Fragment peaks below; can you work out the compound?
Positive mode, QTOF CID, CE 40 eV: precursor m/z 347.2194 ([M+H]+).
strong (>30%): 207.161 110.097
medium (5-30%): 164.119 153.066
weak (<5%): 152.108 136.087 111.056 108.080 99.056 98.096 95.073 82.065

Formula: C17H26N6O2
Smiles: Cc1nc(C)n(CC2CCCN(CCC(=O)Nc3cc(C)on3)C2)n1
